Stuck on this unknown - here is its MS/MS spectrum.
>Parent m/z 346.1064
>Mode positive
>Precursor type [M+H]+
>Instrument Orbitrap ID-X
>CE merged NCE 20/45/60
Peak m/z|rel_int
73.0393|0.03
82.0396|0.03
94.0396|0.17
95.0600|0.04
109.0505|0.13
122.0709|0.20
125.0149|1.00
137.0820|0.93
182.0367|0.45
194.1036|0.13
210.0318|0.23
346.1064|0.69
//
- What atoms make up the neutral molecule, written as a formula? C16H16ClN5O2
- What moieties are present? amide, benzene ring, pyrazole, aryl chloride
- Enter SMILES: CCn1cc(-c2noc(CNC(=O)Cc3ccccc3Cl)n2)cn1
